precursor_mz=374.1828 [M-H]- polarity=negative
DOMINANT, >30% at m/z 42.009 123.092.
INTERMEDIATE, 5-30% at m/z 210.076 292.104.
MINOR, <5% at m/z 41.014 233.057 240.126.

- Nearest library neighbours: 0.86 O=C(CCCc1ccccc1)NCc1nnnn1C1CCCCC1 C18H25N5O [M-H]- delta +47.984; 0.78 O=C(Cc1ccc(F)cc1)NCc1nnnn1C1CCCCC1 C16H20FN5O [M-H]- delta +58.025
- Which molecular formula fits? C18H25N5O4
- Fragment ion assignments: 292.104 C12H14N5O4-; 210.076 C10H12NO4-
- SMILES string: COc1cc(C(=O)NCc2nnnn2C2CCCCC2)cc(OC)c1OC
- MS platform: Orbitrap ID-X
- CE: NCE 45
